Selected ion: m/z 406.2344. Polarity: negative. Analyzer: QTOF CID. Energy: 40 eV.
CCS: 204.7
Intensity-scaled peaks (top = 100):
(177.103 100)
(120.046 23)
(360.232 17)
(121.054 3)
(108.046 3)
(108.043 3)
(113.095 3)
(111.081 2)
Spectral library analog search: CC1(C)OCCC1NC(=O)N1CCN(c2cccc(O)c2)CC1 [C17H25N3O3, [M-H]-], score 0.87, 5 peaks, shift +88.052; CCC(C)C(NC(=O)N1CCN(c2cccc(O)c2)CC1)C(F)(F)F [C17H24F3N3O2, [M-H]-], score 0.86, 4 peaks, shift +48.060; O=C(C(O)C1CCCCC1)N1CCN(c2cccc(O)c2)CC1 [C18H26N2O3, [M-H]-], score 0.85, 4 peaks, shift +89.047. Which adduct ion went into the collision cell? [M+HCOO]-. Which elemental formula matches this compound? C20H31N3O3. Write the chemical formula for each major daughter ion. 360.232 C20H30N3O3-, 177.103 C10H13N2O-, 120.046 C7H6NO-. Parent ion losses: CH2O2 (formic acid from the adduct) to 360.232. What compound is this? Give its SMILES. CC1CCCCC1OCCNC(=O)N1CCN(c2cccc(O)c2)CC1. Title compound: 4-(3-hydroxyphenyl)-N-{2-[(2-methylcyclohexyl)oxy]ethyl}piperazine-1-carboxamide.
